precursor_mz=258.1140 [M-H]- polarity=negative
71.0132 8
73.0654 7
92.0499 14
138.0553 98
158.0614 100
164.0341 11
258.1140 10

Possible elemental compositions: C7H19ClFN5O2 (+0.6 ppm), C10H20F3NOS (-1.9 ppm), C12H18FNO4 (-2.7 ppm); 8 CHNOPSFCl formulas within 5 ppm
What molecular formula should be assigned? C12H18FNO4
Top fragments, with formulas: 164.0341 C8H6NO3-, 138.0553 C7H8NO2-, 92.0499 C6H6N-, 73.0654 C4H9O-, 71.0132 C3H3O2-
SMILES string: CC(C)(C)OC(=O)N1C2CC(F)C(C2)C1C(=O)O
Instrument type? Orbitrap ID-X
CE: NCE 45%
